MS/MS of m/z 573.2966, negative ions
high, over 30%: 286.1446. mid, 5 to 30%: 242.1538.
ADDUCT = [2M-H]-
FORMULA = C17H21NO3
PRECURSOR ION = C34H41N2O6-
FRAGMENTS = 286.1446 C17H20NO3-; 242.1538 C16H20NO-
GROUPS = carboxylic acid; amide; benzene ring; pyrrolidine
SMILES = CC1(C(=O)O)CCN(C(=O)c2ccc3c(c2)CCCC3)C1
INSTRUMENT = Bruker timsTOF Pro 2
COLLISION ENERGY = 40 eV
CCS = 235.2
